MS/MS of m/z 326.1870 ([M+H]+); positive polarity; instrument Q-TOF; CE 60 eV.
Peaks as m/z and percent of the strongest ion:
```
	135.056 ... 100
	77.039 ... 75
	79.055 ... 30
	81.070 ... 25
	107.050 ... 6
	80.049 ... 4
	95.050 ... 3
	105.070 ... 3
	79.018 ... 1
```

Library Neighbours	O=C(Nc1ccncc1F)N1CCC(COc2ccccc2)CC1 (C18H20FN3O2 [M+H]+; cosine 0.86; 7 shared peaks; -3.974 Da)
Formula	C19H23N3O2
Fragments	135.056 C7H7N2O+; 107.050 C7H7O+; 81.070 C6H9+; 79.055 C6H7+; 77.039 C6H5+
Diagnostic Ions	77.039 = phenyl
Rdbe	10
Smiles	O=C(NC1CCC(Oc2ccccc2)CC1)c1cc(C2CC2)[nH]n1
